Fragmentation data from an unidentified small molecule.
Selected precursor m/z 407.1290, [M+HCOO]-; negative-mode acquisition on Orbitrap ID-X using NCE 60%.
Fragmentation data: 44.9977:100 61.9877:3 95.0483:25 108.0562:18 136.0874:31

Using [M+HCOO]-, the arithmetic 407.1290 - 44.9982 gives 362.1308 Da for M.
Elemental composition C18H20ClFN4O (-0.5 ppm, RDBE 10), picked from 52 formulas within 5 ppm.
Interpreting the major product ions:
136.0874 C7H10N3-, loss of C12H11ClFNO3
108.0562 C5H6N3-, loss of C14H15ClFNO3
95.0483 C4H5N3-, loss of C15H16ClFNO3
Bond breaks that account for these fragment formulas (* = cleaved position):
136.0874 *C1CCc2nnc(C)n2C1
Hence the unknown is Cc1nnc2n1CC(C(=O)NCC1(c3ccc(F)cc3Cl)CC1)CC2, corresponding to C18H20ClFN4O.
